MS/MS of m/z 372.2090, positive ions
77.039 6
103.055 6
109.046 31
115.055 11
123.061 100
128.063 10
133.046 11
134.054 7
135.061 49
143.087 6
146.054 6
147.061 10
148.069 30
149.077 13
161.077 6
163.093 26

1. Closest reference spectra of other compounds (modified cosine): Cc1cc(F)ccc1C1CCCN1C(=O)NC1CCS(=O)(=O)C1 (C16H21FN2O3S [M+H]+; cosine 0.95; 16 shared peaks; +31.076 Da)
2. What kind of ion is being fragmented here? [M+H]+
3. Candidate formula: C21H26FN3O2
4. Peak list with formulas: 135.061 C9H8F+; 123.061 C8H8F+; 109.046 C7H6F+
5. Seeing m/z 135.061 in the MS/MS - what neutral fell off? C12H19N3O2
6. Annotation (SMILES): Cc1cc(CC2(C(=O)NC3CC(Cn4ccnc4)CC3O)CC2)ccc1F
7. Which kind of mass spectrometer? Bruker timsTOF Pro 2
8. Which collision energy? 60 eV
9. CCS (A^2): 192.3
